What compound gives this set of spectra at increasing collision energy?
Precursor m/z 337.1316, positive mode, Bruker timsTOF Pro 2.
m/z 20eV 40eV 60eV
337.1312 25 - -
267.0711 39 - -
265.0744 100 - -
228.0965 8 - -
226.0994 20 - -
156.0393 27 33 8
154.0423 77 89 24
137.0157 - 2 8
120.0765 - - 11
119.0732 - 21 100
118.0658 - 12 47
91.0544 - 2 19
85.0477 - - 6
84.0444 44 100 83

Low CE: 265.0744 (C13H14ClN2O2+) most intense. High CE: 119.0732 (C8H9N+) most intense.
- Give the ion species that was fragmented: [M+H]+
- Which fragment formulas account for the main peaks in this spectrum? 265.0744 C13H14ClN2O2+, 226.0994 C12H17ClNO+, 154.0423 C8H9ClN+, 119.0732 C8H9N+, 118.0658 C8H8N+, 91.0544 C7H7+, 84.0444 C4H6NO+
- Formula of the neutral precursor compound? C17H21ClN2O3
- Proposed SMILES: CC1(C)COC(c2cccc(Cl)c2)CN1C(=O)C1CCC(=O)N1
